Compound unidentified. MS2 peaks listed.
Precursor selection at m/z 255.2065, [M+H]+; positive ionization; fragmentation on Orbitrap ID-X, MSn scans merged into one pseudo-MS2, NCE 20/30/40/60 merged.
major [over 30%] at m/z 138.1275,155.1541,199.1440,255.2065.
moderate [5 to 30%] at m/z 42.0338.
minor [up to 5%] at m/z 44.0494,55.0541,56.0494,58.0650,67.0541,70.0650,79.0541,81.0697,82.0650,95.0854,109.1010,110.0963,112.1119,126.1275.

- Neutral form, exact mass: 254.1994
- Ion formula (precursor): C14H27N2O2+
- Suggest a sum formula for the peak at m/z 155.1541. C9H19N2+
- Neutral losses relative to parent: C4H8 (butene) to 199.1440; C5H8O2 (a Boc group, as isobutene + CO2) to 155.1541
- Neutral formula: C14H26N2O2
- Double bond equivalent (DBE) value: 3
- What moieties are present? secondary amine; carbamate; piperidine
- Write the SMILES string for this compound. CC(C)(C)OC(=O)N1CCC2(CCNCC2)CC1
